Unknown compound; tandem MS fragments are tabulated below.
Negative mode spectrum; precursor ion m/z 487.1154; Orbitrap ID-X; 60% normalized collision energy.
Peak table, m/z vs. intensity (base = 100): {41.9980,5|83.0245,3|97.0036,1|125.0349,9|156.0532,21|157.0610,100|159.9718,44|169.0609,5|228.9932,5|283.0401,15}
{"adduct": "[M+HCOO]-", "formula": "C19H24Cl2N4O4", "smiles": "COCCN1C(=O)CN(C2CCN(CC(=O)Nc3ccc(Cl)c(Cl)c3)CC2)C1=O"}
